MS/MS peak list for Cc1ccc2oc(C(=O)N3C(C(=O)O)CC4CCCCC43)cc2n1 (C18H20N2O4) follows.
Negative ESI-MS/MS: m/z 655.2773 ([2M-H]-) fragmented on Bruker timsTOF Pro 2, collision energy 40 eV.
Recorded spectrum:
132.0458 ... 16 [C8H6NO-]; 160.0418 ... 3 [C9H6NO2-]; 174.0552 ... 2; 283.1455 ... 45 [C17H19N2O2-]; 327.1367 ... 100 [C18H19N2O4-]
CCS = 247.7
